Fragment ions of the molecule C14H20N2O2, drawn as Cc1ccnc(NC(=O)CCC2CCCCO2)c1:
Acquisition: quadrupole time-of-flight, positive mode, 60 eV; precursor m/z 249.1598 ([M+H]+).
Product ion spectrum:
92.050,999 [C6H6N+]
109.076,564 [C6H9N2+]
79.055,142 [C6H7+]
81.070,132 [C6H9+]
65.039,86 [C5H5+]
77.039,79 [C6H5+]
95.086,50 [C7H11+]
85.029,47 [C4H5O2+]
67.055,41 [C5H7+]
97.065,35 [C6H9O+]
